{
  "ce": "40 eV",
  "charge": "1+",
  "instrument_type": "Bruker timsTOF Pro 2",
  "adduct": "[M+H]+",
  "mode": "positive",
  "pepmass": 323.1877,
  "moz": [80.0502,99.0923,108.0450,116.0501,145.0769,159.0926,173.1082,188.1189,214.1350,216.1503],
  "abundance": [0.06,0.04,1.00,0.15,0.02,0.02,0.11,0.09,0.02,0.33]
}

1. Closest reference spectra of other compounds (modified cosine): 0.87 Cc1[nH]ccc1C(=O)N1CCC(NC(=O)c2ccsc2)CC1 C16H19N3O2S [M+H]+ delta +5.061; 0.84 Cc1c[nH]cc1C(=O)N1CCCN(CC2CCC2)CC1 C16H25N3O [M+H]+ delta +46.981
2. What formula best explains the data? C19H22N4O
3. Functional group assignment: amide, tertiary amine, nitrile, benzene ring
4. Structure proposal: Cc1c[nH]cc1C(=O)N1CCCN(Cc2ccc(C#N)cc2)CC1
5. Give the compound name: 4-{[4-(4-methyl-1H-pyrrole-3-carbonyl)-1,4-diazepan-1-yl]methyl}benzonitrile
